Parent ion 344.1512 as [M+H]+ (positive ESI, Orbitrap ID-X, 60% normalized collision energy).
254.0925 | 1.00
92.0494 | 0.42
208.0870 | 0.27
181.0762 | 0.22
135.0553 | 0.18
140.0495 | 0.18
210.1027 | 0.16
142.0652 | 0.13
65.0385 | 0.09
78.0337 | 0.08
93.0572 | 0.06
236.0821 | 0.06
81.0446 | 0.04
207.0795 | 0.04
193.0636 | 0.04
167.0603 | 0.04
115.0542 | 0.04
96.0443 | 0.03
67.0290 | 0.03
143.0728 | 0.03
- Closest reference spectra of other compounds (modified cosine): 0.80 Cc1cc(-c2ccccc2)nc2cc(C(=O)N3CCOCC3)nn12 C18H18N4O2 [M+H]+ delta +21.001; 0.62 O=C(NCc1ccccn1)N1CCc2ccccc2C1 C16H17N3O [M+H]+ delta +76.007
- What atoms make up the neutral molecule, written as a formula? C20H17N5O
- Which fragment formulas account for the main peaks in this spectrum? 208.0870 C13H10N3+; 135.0553 C7H7N2O+; 92.0494 C6H6N+
- Tentative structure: Cc1cc(-c2ccccc2)nc2cc(C(=O)NCc3cccnc3)nn12
